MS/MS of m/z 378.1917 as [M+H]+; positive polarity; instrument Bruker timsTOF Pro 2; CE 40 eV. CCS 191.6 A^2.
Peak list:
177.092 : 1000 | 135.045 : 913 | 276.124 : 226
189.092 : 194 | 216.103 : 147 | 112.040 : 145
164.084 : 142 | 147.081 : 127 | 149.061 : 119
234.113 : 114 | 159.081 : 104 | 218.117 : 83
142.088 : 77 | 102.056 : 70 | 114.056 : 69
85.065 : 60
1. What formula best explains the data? C20H27NO6
2. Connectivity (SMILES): CC1(C)Cc2cccc(OCC(=O)N(CCC(=O)O)C3CCOCC3)c2O1
3. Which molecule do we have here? 3-{2-[(2,2-dimethyl-2,3-dihydro-1-benzofuran-7-yl)oxy]-N-(oxan-4-yl)acetamido}propanoic acid
